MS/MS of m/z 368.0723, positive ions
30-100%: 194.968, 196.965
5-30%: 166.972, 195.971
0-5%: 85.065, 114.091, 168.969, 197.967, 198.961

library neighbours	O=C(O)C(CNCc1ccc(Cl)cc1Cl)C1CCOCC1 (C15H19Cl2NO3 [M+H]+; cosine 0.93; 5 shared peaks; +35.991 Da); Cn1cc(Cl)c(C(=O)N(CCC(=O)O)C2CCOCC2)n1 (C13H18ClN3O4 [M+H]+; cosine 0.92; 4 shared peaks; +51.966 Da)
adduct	[M+H]+
formula	C17H18ClNO4S
groups	carboxylic acid; amide; benzene ring; thiophene; aryl chloride
smiles	O=C(O)CCN(C(=O)c1sc2ccccc2c1Cl)C1CCOCC1
instrument	Bruker timsTOF Pro 2
collision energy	40 eV
ccs	178.9
